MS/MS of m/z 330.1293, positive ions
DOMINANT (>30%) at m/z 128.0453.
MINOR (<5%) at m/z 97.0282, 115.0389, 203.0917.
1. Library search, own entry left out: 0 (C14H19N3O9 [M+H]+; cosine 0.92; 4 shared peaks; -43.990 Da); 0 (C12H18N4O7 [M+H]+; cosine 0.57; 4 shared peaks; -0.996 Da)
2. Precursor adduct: [M+H]+
3. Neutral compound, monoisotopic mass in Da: 329.1223
4. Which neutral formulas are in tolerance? C13H19N3O7 (-0.8 ppm), C13H25ClFNO3S (-2.3 ppm), C12H14F3N7O (+2.5 ppm), C14H20F5NS (-5.0 ppm); 26 CHNOPSFCl formulas within 5 ppm
5. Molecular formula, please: C13H19N3O7
6. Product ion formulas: 128.0453 C4H6N3O2+
7. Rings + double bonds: 6
8. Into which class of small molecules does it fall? Pyrimidine nucleosides
9. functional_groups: ester, alcohol, pyrimidine
10. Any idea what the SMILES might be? CC(C)C(=O)OCC1OC(n2ccc(NO)nc2=O)C(O)C1O
11. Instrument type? Orbitrap ID-X
12. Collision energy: NCE 20
